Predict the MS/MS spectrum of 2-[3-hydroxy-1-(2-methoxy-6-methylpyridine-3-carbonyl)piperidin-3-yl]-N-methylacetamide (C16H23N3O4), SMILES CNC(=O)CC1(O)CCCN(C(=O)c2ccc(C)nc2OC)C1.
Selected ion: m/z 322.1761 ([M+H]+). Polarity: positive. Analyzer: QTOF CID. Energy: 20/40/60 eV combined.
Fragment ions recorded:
|m/e|INTENSITY|ion|
|-----|-----|-----|
|65.039|26|C5H5+|
|92.050|217|C6H6N+|
|94.065|43|C6H8N+|
|96.081|67|C6H10N+|
|120.045|90|C7H6NO+|
|150.056|999|C8H8NO2+|
|155.119|165|C8H15N2O+|
|304.166|110|C16H22N3O3+|
|322.176|108|C16H24N3O4+|
CCS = 174.4
